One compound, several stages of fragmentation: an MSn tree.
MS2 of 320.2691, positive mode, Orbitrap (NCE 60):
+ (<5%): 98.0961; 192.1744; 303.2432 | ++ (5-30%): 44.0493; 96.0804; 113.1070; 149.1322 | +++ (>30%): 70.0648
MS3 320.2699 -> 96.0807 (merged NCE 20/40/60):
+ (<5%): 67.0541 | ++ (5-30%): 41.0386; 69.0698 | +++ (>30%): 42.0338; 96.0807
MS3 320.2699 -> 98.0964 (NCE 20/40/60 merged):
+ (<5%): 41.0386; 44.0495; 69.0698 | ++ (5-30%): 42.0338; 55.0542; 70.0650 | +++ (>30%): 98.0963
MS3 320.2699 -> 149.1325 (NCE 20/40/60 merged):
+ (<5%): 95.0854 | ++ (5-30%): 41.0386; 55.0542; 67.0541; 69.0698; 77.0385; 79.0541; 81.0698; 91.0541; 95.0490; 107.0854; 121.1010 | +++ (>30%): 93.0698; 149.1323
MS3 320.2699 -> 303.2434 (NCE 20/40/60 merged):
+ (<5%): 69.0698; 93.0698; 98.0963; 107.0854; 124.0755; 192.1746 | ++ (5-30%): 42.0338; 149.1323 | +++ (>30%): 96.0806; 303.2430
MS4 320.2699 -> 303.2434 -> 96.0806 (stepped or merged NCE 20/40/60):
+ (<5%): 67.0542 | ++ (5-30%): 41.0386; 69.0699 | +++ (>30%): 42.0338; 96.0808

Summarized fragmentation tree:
C19H34N3O+ -(C13H24N2O)-> C6H10N+
C19H34N3O+ -(C13H22N2O)-> C6H12N+
C19H34N3O+ -(C8H17N3O)-> C11H17+
C19H34N3O+ -(H3N)-> C19H31N2O+ -(C13H21NO)-> C6H10N+
Adduct: [M+H]+
Formula: C19H33N3O
Smiles: CN(CC12CC3CC(CC(C3)C1)C2)C(=O)CN1CCC(N)CC1
Name: N-[(adamantan-1-yl)methyl]-2-(4-aminopiperidin-1-yl)-N-methylacetamide
